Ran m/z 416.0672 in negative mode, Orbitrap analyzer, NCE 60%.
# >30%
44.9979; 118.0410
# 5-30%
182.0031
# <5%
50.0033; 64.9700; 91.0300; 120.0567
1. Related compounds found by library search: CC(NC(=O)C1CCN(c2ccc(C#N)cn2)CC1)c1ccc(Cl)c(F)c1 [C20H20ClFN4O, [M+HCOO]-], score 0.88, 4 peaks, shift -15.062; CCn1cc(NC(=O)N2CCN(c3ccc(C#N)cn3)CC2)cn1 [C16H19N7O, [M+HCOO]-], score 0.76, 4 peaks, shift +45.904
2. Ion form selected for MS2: [M+HCOO]-
3. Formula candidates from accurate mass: C16H13N5O4S (+0.5 ppm), C17H6FN9O (+2.9 ppm), C18H20Cl2FNS (+3.3 ppm), C13H11F6N3O3 (-3.9 ppm); 74 CHNOPSFCl formulas within 5 ppm
4. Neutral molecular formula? C16H13N5O4S
5. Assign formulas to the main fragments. 182.0031 C6H4N3O2S-, 118.0410 C6H4N3-
6. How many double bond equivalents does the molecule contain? 13
7. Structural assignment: N#CCN(c1ccc2c(c1)OCCO2)S(=O)(=O)c1ccc2nncn2c1
8. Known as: N-(CYANOMETHYL)-N-(2,3-DIHYDRO-1,4-BENZODIOXIN-6-YL)-[1,2,4]TRIAZOLO[4,3-A]PYRIDINE-6-SULFONAMIDE
